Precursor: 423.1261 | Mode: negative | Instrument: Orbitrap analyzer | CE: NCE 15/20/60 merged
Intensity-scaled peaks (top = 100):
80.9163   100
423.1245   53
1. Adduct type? [M+Cl]-
2. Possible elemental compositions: C17H26F2N4S2 (0.0 ppm), C19H24N4O3S (-0.5 ppm), C17H18F2N8O (-1.2 ppm); 53 CHNOPSFCl formulas within 5 ppm
3. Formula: C19H24N4O3S
